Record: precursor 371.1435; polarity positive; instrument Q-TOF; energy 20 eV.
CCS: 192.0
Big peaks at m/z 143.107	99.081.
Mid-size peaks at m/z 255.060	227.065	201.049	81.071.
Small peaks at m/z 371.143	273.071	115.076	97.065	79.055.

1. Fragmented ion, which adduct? [M+H]+
2. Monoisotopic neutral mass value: 370.1351
3. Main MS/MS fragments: 143.107 C8H15O2+; 99.081 C6H11O+; 81.071 C6H9+
4. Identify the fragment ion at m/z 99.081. C6H11O+
5. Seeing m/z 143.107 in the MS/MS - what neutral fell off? C12H8N2OS
6. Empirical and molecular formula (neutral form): C20H22N2O3S
7. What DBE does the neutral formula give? 11
8. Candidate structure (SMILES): CC(OCC1CCCCO1)C(=O)Nc1sc(-c2ccccc2)cc1C#N
